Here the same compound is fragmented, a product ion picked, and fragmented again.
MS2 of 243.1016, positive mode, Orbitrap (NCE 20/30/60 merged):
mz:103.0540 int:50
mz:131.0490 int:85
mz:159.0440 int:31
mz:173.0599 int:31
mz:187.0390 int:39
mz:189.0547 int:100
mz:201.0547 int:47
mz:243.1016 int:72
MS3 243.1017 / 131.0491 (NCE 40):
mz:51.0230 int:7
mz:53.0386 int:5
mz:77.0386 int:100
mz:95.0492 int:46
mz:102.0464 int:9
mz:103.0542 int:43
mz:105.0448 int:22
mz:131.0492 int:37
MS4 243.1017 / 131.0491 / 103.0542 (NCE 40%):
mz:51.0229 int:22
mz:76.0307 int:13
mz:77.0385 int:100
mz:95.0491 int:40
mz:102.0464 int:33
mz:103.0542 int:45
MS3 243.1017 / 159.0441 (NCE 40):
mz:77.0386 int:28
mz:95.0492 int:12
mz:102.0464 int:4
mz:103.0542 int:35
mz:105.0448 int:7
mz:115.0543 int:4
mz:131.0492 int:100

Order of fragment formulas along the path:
C15H15O3+, minus C6H8O2 gives C9H7O+, minus CO gives C8H7+
C15H15O3+, minus C5H8O gives C10H7O2+
1. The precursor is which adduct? [M+H-H2O]+
2. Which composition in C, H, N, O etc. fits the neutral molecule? C15H16O4
3. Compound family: Coumarins and derivatives
4. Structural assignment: COc1ccc2ccc(=O)oc2c1CC(O)C(=C)C
5. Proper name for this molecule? Auraptenol
6. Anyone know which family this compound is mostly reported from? Rutaceae
